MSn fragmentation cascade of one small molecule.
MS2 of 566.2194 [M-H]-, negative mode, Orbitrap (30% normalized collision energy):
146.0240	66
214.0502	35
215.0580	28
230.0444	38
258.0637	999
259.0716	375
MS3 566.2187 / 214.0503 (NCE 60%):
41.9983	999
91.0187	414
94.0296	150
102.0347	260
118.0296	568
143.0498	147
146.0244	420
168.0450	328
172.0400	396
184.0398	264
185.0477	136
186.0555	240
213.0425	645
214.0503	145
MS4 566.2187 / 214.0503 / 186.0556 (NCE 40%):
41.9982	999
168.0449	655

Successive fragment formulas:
C32H29FN5O4-, minus C20H21FN4O gives C12H8NO3-, minus CO gives C11H8NO2-
1. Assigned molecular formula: C32H30FN5O4
2. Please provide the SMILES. c1cc(N2CCN(Cc3ccc(COc4cccc5c4CN(C4CCC(=O)NC4=O)C5=O)cc3)CC2)c(F)cc1C#N
3. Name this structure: Mezigdomide
